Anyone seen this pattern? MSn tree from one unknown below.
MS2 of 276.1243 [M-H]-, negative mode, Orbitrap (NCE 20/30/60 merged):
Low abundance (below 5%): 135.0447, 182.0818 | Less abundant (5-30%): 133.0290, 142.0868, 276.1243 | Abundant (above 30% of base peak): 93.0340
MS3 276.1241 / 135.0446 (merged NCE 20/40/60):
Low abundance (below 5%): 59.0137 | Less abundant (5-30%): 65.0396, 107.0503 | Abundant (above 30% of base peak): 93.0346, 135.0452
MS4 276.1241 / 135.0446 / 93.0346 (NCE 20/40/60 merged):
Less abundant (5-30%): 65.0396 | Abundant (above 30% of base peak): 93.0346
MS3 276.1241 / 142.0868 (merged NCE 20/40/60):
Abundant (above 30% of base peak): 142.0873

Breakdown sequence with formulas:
C15H18NO4-, minus C7H11NO2 gives C8H7O2-, minus C2H2O gives C6H5O-
C15H18NO4-, minus C8H6O2 gives C7H12NO2-
1. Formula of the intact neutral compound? C15H19NO4
2. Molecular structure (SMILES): CC1CCCN(C(=O)COc2ccccc2)C1C(=O)O
3. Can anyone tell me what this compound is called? 3-methyl-1-(2-phenoxyacetyl)piperidine-2-carboxylic acid
